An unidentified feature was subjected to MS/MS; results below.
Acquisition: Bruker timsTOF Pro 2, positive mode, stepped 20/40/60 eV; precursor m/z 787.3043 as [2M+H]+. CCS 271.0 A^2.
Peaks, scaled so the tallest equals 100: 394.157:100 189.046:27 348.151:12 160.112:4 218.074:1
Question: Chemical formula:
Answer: C22H20FN3O3
Question: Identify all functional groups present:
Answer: carboxylic acid; amide; benzene ring; piperidine; pyrazole; aryl fluoride
Question: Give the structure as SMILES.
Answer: O=C(c1ccc(-n2cccn2)c(F)c1)N1CCC(C(=O)O)(c2ccccc2)CC1
